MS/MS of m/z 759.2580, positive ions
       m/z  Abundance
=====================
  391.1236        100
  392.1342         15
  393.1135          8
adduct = [2M+Na]+
neutral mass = 368.1341
formula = C16H24N4O2S2
instrument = Bruker timsTOF Pro 2
collision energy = 40 eV
ccs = 277.3
